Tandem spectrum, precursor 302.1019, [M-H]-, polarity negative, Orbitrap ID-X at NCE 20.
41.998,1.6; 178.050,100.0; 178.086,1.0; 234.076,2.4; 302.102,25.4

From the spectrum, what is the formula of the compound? C16H17NO5
Determine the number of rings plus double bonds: 9
Canonical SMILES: COC(=O)c1ccc(C(=O)NCCC(O)c2ccco2)cc1
